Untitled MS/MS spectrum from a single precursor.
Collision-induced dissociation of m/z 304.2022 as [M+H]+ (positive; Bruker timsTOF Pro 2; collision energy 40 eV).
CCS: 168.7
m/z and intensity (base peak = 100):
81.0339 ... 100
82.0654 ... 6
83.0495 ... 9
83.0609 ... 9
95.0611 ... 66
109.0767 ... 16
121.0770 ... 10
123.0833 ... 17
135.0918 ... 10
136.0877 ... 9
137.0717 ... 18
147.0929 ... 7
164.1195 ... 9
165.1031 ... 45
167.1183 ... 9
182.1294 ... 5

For [M+H]+ the neutral molecule weighs 304.2022 - 1.0073 = 303.1949.
Formula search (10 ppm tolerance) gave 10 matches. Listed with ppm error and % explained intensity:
C17H25N3O2 +0.8 ppm, 95%
C14H26FN3O3 -3.0 ppm, 69%
C10H22FN9O +5.9 ppm, 93%
Best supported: C17H25N3O2, mass error +0.8 ppm, RDBE 7.
Fragment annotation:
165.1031 C9H13N2O+, loss of C8H13NO
137.0717 C7H9N2O+, loss of C10H17NO
135.0918 C8H11N2+, loss of C9H15NO2
121.0770 C7H9N2+, loss of C10H17NO2
109.0767 C6H9N2+, loss of C11H17NO2
95.0611 C5H7N2+, loss of C12H19NO2
81.0339 C5H5O+, loss of C12H21N3O
Assigned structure CC(CCc1ccco1)NC1CCCOC1c1cnn(C)c1; molecular formula C17H25N3O2.
